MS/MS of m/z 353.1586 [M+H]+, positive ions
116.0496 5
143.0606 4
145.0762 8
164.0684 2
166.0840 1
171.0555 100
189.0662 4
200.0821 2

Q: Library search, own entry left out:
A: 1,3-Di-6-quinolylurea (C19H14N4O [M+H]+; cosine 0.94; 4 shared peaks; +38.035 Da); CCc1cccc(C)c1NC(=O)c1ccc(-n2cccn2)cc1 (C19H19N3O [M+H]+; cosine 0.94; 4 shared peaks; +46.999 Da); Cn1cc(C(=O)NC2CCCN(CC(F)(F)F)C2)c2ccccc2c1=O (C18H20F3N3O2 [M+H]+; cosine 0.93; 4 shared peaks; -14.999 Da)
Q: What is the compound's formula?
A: C17H19F3N4O
Q: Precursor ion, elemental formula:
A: C17H20F3N4O+
Q: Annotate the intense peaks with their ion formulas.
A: 171.0555 C10H7N2O+; 145.0762 C9H9N2+; 143.0606 C9H7N2+
Q: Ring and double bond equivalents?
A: 9
Q: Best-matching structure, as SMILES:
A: O=C(NCC1CCN(CC(F)(F)F)C1)c1cncn1-c1ccccc1
Q: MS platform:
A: Orbitrap ID-X
Q: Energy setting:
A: 45% (normalized)
